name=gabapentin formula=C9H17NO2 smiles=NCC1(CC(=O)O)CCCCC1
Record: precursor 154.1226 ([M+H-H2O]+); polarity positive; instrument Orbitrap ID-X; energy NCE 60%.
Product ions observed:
41.0385 6 C3H5+
55.0177 100 C3H3O+
55.0541 15 C4H7+
67.0540 53 C5H7+
91.0540 27
93.0696 10 C7H9+
95.0489 9 C6H7O+
95.0853 15 C7H11+
